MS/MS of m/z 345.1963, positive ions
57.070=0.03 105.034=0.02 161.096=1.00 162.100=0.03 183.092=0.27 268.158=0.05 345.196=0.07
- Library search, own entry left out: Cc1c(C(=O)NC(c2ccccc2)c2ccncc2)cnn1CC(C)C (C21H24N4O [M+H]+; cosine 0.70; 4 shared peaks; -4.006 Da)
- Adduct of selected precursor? [M+H]+
- Which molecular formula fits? C23H24N2O
- Detected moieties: amide; aniline nitrogen; benzene ring
- Compound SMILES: CC(C)(C)c1ccc(C(=O)Nc2ccc(Nc3ccccc3)cc2)cc1
- Instrument: Orbitrap ID-X
- CE: NCE 45%
